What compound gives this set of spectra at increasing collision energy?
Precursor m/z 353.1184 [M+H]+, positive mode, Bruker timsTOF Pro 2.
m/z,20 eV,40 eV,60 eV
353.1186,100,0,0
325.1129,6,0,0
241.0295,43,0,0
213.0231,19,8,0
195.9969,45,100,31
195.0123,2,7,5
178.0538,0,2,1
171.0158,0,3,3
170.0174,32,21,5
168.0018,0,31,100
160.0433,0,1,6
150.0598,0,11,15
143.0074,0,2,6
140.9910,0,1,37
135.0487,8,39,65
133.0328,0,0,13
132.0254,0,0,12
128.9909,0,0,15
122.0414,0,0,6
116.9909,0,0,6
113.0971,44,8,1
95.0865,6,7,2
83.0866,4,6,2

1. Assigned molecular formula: C16H18ClFN4O2
2. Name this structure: 1-(3-chloro-2-fluorophenyl)-N-(3-propyloxolan-3-yl)-1H-1,2,3-triazole-4-carboxamide
3. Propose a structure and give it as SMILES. CCCC1(NC(=O)c2cn(-c3cccc(Cl)c3F)nn2)CCOC1
